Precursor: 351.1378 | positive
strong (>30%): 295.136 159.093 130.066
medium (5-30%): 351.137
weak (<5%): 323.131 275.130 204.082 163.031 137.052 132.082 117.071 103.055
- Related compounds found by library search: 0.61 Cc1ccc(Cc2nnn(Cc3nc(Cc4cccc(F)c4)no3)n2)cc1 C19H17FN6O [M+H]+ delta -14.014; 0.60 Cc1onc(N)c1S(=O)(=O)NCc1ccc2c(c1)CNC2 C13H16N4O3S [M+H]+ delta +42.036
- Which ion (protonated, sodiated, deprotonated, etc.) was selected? [M+H]+
- Candidate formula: C18H15FN6O
- Identify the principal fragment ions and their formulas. 137.052 C7H6FN2+
- Structure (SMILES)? c1(CCc2nnnn2Cc2nc(-c3ccccc3F)no2)ccccc1
- MS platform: Bruker timsTOF Pro 2
- CE: 20 eV
- CCS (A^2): 181.7
